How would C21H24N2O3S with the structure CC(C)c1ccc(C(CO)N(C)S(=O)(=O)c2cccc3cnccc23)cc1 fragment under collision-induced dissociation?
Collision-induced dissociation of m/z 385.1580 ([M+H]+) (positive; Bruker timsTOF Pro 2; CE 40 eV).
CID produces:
129.058 18
145.053 2
146.061 11
194.028 4
223.054 100
